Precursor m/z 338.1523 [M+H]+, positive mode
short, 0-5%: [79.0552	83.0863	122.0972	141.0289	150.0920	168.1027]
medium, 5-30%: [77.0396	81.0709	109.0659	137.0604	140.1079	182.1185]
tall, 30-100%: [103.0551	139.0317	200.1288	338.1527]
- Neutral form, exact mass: 337.1445
- Which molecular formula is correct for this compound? C18H24ClNO3
- Report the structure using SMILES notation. CC(c1ccccc1Cl)N(C)C(=O)C1CCC(C(=O)OC)CC1
- Substance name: methyl (1r,4r)-4-{[1-(2-chlorophenyl)ethyl](methyl)carbamoyl}cyclohexane-1-carboxylate
- Which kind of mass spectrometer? Bruker timsTOF Pro 2
- CE: stepped 20/40/60 eV
- Collision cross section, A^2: 180.3
